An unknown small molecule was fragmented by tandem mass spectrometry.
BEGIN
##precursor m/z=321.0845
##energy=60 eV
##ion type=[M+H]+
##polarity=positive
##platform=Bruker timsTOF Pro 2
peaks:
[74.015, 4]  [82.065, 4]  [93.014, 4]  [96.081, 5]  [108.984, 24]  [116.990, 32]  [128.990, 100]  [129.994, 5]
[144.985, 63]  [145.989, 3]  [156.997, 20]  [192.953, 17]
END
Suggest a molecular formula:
C13H18ClFN2O2S
Structure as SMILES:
CC(N)C1CCCN(S(=O)(=O)c2ccc(Cl)cc2F)C1
Compound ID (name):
1-[1-(4-chloro-2-fluorobenzenesulfonyl)piperidin-3-yl]ethan-1-amine
